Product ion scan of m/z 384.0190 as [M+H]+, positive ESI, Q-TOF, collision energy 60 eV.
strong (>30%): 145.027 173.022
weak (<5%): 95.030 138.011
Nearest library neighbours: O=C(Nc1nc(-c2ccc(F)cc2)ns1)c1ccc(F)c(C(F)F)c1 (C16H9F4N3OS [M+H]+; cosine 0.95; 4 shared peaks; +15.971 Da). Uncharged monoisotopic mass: 383.0107. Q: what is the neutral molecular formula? C16H9ClF3N3OS. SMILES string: O=C(Nc1nc(-c2ccccc2Cl)ns1)c1ccccc1C(F)(F)F.
